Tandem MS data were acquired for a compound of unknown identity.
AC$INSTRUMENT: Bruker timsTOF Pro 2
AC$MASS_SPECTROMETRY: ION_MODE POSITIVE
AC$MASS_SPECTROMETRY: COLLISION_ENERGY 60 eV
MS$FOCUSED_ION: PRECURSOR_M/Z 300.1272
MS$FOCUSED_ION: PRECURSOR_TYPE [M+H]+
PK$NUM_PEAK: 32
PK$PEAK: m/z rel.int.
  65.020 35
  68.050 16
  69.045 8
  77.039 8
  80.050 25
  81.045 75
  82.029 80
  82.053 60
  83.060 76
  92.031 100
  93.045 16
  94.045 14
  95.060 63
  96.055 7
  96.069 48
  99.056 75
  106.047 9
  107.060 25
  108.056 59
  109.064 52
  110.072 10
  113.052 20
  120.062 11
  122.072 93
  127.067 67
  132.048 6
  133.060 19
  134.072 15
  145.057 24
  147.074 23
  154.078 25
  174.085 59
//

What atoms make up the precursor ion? C12H16F2N5O2+
For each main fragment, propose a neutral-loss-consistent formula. 174.085 C7H10F2N3+, 108.056 C5H6N3+, 99.056 C4H7N2O+, 95.060 C5H7N2+, 83.060 C4H7N2+, 82.053 C4H6N2+, 82.029 C4H4NO+, 81.045 C4H5N2+
Loss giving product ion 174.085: C5H6N2O2
Elemental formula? C12H15F2N5O2
Detected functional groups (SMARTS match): amide, pyrazole
Identity: 2-{[1-(2,2-difluoroethyl)-1H-pyrazol-4-yl]amino}-N-(3-methyl-1,2-oxazol-5-yl)propanamide
In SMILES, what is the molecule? Cc1cc(NC(=O)C(C)Nc2cnn(CC(F)F)c2)on1
